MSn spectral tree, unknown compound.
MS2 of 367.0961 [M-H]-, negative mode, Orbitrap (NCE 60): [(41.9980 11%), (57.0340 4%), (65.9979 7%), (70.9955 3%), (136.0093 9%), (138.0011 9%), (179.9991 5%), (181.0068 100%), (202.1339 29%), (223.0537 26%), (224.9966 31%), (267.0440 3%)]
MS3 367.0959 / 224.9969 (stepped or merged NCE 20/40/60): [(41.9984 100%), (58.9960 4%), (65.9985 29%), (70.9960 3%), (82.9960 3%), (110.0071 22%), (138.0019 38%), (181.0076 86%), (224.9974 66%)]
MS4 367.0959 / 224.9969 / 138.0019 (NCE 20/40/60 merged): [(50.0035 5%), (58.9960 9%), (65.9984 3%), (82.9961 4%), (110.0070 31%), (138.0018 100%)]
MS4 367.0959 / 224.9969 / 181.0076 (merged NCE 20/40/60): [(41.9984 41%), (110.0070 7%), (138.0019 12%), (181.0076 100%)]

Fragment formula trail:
C16H19N2O6S-, minus C8H14O2 gives C8H5N2O4S-, minus CO2 gives C7H5N2O2S-
Top-ranked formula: C16H20N2O6S. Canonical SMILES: Cc1c(C(=O)O)sc2[nH]c(=O)n(C(C)(C)C(=O)OC(C)(C)C)c(=O)c12.
